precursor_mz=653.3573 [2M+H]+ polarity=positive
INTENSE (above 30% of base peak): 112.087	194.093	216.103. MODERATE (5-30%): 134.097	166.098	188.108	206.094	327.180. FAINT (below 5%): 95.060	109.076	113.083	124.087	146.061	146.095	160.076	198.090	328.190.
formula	C18H22N4O2
fragments	216.103 C13H14NO2+, 194.093 C9H12N3O2+, 112.087 C5H10N3+
groups	amide, lactam, benzene ring, pyrazole
name	N-(3,4-dimethyl-1H-pyrazol-5-yl)-1-(2,3-dimethylphenyl)-5-oxopyrrolidine-3-carboxamide
smiles	N(C(=O)C1CC(=O)N(c2cccc(C)c2C)C1)c1[nH]nc(C)c1C
instrument	Bruker timsTOF Pro 2
collision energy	60 eV
ccs	269.0
